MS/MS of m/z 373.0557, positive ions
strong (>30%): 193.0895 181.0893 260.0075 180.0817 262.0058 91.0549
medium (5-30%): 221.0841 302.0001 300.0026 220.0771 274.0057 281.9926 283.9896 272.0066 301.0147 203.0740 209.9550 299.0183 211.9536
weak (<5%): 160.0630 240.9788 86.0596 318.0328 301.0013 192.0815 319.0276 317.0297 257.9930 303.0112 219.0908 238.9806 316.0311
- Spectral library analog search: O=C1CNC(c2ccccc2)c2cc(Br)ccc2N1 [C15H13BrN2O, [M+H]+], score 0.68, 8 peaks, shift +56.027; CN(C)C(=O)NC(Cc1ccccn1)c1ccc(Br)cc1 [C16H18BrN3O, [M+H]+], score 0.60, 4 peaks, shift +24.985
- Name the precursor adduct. [M+H]+
- Molecular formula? C18H17BrN2O2
- Main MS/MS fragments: 260.0075 C13H11BrN+; 193.0895 C14H11N+; 181.0893 C13H11N+
- Structure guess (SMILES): CCC(=O)N1CC(=O)Nc2ccc(Br)cc2C1c1ccccc1
- Known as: 7-bromo-5-phenyl-4-propanoyl-2,3,4,5-tetrahydro-1H-1,4-benzodiazepin-2-one
- Which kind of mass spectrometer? Bruker timsTOF Pro 2
- Energy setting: 40 eV
- CCS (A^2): 177.2
